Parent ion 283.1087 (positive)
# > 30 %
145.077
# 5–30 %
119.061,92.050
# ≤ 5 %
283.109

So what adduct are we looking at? [M+H]+. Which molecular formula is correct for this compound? C16H14N2O3. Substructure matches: ester; phenol; benzene ring; pyridine; imidazole. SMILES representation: Cc1cccn2cc(COC(=O)c3cccc(O)c3)nc12. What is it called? {8-methylimidazo[1,2-a]pyridin-2-yl}methyl 3-hydroxybenzoate. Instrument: Bruker timsTOF Pro 2. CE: 20/40/60 eV combined.
